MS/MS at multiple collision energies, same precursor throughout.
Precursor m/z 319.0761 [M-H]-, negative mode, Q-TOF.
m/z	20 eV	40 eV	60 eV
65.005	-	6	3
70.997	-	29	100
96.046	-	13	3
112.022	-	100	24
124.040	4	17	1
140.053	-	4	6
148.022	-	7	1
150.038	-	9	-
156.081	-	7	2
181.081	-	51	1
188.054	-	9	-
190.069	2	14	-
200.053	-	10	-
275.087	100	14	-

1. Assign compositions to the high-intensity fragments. 275.087 C14H15N2O2S-, 181.081 C9H13N2S-, 124.040 C6H6NO2-, 112.022 C5H6NS-, 96.046 C5H6NO-
2. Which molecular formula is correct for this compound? C15H16N2O4S
3. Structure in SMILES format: c1c(C(=O)O)coc1C(=O)N(C)C1CCCc2nc(C)sc21
